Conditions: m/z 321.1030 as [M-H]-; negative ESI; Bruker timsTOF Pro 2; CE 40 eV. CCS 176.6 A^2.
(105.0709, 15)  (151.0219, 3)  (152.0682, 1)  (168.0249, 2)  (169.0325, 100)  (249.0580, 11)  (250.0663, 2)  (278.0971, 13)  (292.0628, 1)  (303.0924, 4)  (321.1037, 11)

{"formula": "C14H18N4O3S", "fragments": "278.0971 C13H16N3O2S-; 169.0325 C8H9O2S-; 105.0709 C8H9-", "smiles": "NC(=O)c1nn(CC)cc1NS(=O)(=O)c1ccc(C)cc1C"}
